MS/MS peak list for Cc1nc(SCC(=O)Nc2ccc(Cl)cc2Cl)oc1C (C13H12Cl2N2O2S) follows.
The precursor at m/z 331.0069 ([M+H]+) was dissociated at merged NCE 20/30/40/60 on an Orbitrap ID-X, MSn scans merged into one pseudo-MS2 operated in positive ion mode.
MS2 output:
	x=170.0268 y=100 (C7H8NO2S+)
	x=142.0318 y=50 (C6H8NOS+)
	x=100.0213 y=31 (C4H6NS+)
	x=82.0649 y=30
	x=130.0319 y=28 (C5H8NOS+)
	x=55.0541 y=27
	x=331.0065 y=26 (C13H13Cl2N2O2S+)
	x=128.0161 y=18 (C5H6NOS+)
	x=71.9901 y=12 (C2H2NS+)
	x=43.0178 y=9 (C2H3O+)
	x=42.0338 y=6 (C2H4N+)
	x=41.0385 y=6
	x=59.9901 y=5 (CH2NS+)
	x=160.0423 y=5
	x=58.9948 y=5 (C2H3S+)
	x=54.0337 y=3 (C3H4N+)
